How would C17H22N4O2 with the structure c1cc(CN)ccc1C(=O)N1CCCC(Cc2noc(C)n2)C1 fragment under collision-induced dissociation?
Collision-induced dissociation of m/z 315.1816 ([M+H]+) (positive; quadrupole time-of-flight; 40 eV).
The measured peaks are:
> 30 %: [134.061]
5–30 %: [91.055,89.040,105.034,106.066,116.051,270.161]
≤ 5 %: [79.056,138.103,77.039,186.129,121.077]
Collision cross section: 176.2
